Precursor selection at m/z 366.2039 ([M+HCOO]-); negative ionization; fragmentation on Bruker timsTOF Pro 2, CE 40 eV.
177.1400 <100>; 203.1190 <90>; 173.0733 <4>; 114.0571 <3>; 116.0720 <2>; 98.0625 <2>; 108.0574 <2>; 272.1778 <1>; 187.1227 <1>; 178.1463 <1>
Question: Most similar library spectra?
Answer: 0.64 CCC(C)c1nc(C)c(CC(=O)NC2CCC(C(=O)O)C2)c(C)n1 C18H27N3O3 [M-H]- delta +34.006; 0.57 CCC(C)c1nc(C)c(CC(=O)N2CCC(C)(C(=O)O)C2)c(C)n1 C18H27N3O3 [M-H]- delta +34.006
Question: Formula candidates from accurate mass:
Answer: C17H27N3O3 (+1.4 ppm), C14H28FN3O4 (-2.1 ppm), C15H24FN7 (-6.3 ppm), C17H27F4N (-7.1 ppm); 16 CHNOPSFCl formulas within 10 ppm
Question: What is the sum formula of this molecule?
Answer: C17H27N3O3
Question: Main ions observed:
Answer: 203.1190 C12H15N2O-, 177.1400 C11H17N2-, 173.0733 C10H9N2O-
Question: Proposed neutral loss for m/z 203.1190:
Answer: C6H13NO4
Question: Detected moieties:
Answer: amide, alcohol, pyrrolidine, pyrimidine
Question: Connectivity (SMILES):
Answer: CCC(C)c1nc(C)c(CC(=O)N2CC(O)CC2CO)c(C)n1
